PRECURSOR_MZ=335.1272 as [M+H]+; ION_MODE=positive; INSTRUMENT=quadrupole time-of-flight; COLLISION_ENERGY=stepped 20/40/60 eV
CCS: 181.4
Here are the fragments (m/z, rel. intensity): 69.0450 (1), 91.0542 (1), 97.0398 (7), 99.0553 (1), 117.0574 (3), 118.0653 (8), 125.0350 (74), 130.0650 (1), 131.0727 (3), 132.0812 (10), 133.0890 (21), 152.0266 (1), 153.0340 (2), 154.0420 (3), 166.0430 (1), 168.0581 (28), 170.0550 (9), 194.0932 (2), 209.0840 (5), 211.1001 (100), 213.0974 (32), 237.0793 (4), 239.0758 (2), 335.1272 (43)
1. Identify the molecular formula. C16H19ClN4O2
2. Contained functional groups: amide, aniline nitrogen, benzene ring, piperazine, imidazole, aryl chloride
3. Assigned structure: Cc1c(Cl)cccc1N1CCN(C(=O)c2c[nH]c(=O)n2C)CC1
4. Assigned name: 5-[4-(3-chloro-2-methylphenyl)piperazine-1-carbonyl]-1-methyl-2,3-dihydro-1H-imidazol-2-one
